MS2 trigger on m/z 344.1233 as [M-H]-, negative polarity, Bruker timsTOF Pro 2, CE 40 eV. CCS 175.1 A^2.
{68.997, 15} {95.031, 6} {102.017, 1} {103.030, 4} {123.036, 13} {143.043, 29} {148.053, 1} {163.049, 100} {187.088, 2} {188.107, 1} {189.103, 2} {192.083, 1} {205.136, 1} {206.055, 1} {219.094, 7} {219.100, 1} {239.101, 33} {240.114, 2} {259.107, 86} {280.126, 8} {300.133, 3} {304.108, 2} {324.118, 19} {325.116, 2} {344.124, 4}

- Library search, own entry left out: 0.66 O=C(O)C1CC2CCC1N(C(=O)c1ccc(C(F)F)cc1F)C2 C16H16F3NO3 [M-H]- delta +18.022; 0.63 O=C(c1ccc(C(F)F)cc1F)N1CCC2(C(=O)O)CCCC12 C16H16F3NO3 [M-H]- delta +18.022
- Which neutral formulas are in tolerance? C15H18F3N3O3 (+1.6 ppm), C16H25FNO2PS (-6.3 ppm), C21H16FN3O (+8.2 ppm), C14H24N3O3PS (+8.6 ppm), C14H20FN3O6 (-8.8 ppm); 65 CHNOPSFCl formulas within 10 ppm
- Which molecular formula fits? C15H18F3N3O3
- What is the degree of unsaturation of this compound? 7
- Which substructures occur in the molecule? carboxylic acid, amide, piperidine, pyrazole, trifluoromethyl
- Structure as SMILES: Cc1nn(CC(F)(F)F)cc1C(=O)N1CCC2(CC1)CC2C(=O)O
- Give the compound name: 6-[3-methyl-1-(2,2,2-trifluoroethyl)-1H-pyrazole-4-carbonyl]-6-azaspiro[2.5]octane-1-carboxylic acid
